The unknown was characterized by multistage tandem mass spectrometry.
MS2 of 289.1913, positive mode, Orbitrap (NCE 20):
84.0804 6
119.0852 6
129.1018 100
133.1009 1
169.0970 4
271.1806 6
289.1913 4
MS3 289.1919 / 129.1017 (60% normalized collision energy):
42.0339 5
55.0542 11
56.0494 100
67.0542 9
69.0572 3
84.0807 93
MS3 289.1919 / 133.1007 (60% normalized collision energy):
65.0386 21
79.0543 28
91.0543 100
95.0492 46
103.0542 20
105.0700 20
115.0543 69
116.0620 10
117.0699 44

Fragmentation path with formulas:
C17H25N2O2+, minus C11H12O gives C6H13N2O+
C17H25N2O2+, minus C7H12N2O2 gives C10H13+
{"adduct": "[M+H]+", "formula": "C17H24N2O2", "smiles": "Cc1ccc(CCC(=O)NC2CCCCNC2=O)c(C)c1"}
